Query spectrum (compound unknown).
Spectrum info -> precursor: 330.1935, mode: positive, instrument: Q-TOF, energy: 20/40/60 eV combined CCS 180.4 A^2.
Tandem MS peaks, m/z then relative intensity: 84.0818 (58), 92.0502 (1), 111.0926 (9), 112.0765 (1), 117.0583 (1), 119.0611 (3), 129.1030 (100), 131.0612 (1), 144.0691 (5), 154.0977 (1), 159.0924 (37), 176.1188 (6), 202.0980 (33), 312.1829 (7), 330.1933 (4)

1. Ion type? [M+H]+
2. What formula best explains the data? C17H23N5O2
3. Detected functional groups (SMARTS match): lactam; urea; benzene ring; pyrazole
4. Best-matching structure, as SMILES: CC1CCNC(=O)C1NC(=O)NCCc1nn(C)c2ccccc12
5. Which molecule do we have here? 3-[2-(1-methyl-1H-indazol-3-yl)ethyl]-1-(4-methyl-2-oxopiperidin-3-yl)urea
